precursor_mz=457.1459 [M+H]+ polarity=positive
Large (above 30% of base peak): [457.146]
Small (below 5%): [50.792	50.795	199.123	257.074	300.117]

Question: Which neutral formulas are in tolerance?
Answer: C23H25ClN4O2S (-0.1 ppm), C19H30ClFO7S (+0.3 ppm), C21H19ClF2N8 (-0.7 ppm), C19H28Cl2F2N2O4 (-1.7 ppm), C13H25F4N4O7P (-2.4 ppm); 159 CHNOPSFCl formulas within 5 ppm
Question: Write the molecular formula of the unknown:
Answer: C23H25ClN4O2S
Question: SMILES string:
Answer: C1CN(C)CCC12N=C(SCC(=O)Nc1ccc(OC)c(Cl)c1)C(c1ccccc1)=N2
Question: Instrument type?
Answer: Orbitrap ID-X
Question: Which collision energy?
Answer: NCE 20%
